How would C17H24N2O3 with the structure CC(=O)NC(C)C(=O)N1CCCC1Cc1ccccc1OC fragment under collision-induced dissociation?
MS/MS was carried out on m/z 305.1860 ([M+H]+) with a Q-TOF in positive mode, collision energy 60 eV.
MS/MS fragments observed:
strong (>30%): 121.065 [C8H9O+] 91.054 [C7H7+]
medium (5-30%): 147.080 [C10H11O+] 145.065 [C10H9O+] 93.070 [C7H9+]
weak (<5%): 160.088 [C11H12O+] 131.049 [C9H7O+] 128.062 [C10H8+] 117.069 [C9H9+] 115.055 [C9H7+] 107.049 [C7H7O+] 77.039 [C6H5+]
Ion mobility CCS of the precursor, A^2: 164.1
